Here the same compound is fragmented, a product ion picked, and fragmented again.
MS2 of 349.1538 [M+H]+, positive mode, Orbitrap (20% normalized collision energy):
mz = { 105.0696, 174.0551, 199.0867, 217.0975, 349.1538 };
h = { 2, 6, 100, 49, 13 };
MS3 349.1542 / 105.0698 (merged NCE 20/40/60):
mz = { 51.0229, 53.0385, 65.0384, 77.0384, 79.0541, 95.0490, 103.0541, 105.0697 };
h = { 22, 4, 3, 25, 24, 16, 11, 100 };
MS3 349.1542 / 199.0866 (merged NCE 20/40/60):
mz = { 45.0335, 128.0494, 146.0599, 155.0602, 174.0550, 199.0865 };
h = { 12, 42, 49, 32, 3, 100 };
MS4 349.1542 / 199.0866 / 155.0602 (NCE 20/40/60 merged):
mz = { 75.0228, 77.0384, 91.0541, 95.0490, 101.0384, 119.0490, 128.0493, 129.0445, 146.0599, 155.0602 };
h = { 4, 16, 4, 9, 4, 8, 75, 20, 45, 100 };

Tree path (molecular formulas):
C21H21N2O3+, minus C13H12N2O3 gives C8H9+
C21H21N2O3+, minus C9H10O2 gives C12H11N2O+, minus C2H4O gives C10H7N2+
Formula	C21H20N2O3
Name	2-[(2-quinolinylcarbonyl)amino]ethyl (4-methylphenyl)acetate
Smiles	c1(C)ccc(CC(=O)OCCNC(=O)c2ccc3ccccc3n2)cc1
